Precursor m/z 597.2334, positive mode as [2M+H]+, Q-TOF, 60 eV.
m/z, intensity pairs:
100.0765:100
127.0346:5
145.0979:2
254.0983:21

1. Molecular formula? C14H16F2N2O3
2. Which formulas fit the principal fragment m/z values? 254.0983 C13H14F2NO2+; 100.0765 C5H10NO+
3. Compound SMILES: COC1CC(C(N)=O)N(C(=O)Cc2ccc(F)cc2F)C1
